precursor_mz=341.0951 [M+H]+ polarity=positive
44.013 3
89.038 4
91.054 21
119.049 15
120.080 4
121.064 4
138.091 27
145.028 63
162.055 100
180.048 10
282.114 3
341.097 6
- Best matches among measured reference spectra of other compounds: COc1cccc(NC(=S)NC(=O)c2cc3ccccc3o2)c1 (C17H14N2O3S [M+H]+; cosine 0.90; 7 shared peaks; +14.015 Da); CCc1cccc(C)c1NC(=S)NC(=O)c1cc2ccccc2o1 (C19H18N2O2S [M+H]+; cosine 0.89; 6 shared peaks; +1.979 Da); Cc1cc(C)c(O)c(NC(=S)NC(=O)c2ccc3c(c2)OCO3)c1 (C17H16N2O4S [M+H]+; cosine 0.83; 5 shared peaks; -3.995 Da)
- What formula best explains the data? C18H16N2O3S
- Which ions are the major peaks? 180.048 C9H10NOS+; 162.055 C9H8NO2+; 145.028 C9H5O2+; 138.091 C8H12NO+; 121.064 C8H9O+; 119.049 C8H7O+; 91.054 C7H7+; 89.038 C7H5+
- Give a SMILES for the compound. Cc1cc(O)c(NC(=S)NC(=O)c2cc3ccccc3o2)cc1C
- What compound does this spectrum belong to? N-[(2-hydroxy-4,5-dimethylphenyl)carbamothioyl]-1-benzofuran-2-carboxamide
- Instrument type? Orbitrap ID-X
- CE: NCE 20/30/60 merged
